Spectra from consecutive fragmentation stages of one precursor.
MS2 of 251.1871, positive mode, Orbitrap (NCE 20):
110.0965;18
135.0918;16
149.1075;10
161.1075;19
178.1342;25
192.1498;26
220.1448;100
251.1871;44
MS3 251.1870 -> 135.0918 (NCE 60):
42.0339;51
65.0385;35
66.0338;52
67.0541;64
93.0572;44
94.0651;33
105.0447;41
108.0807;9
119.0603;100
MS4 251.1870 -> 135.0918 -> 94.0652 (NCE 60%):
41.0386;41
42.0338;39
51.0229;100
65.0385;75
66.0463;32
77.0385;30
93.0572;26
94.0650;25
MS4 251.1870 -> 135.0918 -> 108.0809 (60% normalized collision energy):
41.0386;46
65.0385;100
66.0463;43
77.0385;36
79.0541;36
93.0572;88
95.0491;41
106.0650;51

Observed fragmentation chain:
C13H23N4O+ -(C5H12N2O)-> C8H11N2+ -(C2H3N)-> C6H8N+
C13H23N4O+ -(C5H12N2O)-> C8H11N2+ -(CHN)-> C7H10N+
Ion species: [M+H]+. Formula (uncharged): C13H22N4O. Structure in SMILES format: CC(=O)NCC1CCCN(C)C1c1cnn(C)c1.
